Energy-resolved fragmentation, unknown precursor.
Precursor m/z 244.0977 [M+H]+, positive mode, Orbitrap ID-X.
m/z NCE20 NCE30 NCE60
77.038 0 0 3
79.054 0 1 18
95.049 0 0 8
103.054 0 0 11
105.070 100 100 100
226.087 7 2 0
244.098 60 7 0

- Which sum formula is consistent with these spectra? C14H13NO3
- Putative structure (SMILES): Cc1cccc(Cn2cccc(C(=O)O)c2=O)c1
